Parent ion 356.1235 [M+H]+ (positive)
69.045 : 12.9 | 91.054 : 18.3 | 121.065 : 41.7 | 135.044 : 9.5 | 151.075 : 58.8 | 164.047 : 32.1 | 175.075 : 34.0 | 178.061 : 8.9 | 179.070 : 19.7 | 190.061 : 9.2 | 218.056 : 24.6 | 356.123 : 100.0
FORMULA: C18H17N3O5
SMILES: COc1ccc(OC)c(C(=O)Cn2cccc(-c3nc(C)no3)c2=O)c1
INSTRUMENT: Orbitrap ID-X
COLLISION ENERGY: stepped or merged NCE 20/30/60
